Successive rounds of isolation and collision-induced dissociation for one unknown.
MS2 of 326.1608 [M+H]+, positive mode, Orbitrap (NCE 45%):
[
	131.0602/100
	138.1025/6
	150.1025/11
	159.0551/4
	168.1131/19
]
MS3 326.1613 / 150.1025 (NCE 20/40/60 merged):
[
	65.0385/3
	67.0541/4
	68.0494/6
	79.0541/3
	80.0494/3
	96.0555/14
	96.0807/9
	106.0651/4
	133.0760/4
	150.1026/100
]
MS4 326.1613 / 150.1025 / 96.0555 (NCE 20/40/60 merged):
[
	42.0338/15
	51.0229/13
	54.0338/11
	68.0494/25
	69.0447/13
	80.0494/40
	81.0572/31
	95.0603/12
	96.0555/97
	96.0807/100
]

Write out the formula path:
C17H20N5O2+, minus C9H8N2O2 gives C8H12N3+, minus C4H6 gives C4H6N3+
Based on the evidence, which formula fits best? C17H19N5O2
Propose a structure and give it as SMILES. O=C(Cc1ccc2cn[nH]c2c1)Nc1cc(C2CCOCC2)[nH]n1
